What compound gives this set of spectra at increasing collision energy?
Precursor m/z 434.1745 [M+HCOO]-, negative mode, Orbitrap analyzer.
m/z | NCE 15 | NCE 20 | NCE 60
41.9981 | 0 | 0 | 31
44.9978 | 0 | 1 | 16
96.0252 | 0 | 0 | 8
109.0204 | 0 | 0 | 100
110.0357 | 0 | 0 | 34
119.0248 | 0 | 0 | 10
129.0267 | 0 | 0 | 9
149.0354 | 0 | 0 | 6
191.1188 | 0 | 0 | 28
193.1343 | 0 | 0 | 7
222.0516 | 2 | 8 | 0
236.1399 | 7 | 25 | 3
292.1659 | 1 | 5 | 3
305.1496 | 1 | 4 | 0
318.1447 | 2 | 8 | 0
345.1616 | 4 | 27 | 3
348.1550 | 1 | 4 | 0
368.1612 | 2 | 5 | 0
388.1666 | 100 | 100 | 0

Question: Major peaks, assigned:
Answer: 345.1616 C16H23F2N2O4-, 236.1399 C12H18N3O2-, 119.0248 C6H3N2O-, 110.0357 C4H4N3O-, 41.9981 CNO-
Question: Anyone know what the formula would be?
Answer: C17H25F2N3O5
Question: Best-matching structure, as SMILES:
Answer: CCCC(CCC)C(=O)Nc1ccn(C2OC(CO)C(O)C2(F)F)c(=O)n1
